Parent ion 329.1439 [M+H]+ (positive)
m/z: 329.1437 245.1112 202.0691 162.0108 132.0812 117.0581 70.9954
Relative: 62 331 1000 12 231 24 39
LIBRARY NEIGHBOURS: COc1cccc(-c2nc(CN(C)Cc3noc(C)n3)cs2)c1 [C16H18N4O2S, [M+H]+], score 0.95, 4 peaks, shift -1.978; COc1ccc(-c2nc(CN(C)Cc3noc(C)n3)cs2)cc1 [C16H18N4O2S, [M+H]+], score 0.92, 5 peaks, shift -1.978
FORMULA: C17H20N4OS
FRAGMENTS: 245.1112 C14H17N2S+, 202.0691 C12H12NS+
SMILES: n1c(CN(C)Cc2noc(C)n2)csc1-c1ccc(CC)cc1
INSTRUMENT: Bruker timsTOF Pro 2
COLLISION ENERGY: 20/40/60 eV combined
CCS: 178.4
